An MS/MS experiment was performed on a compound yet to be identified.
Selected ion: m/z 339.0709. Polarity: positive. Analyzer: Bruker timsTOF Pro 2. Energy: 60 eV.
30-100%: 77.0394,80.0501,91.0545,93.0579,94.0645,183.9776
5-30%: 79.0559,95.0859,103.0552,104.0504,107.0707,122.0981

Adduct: [M+H]+
Formula: C15H19BrN2O2
Smiles: O=C(CN1CC(O)CC1C1CC1)Nc1ccc(Br)cc1
Name: N-(4-bromophenyl)-2-(2-cyclopropyl-4-hydroxypyrrolidin-1-yl)acetamide
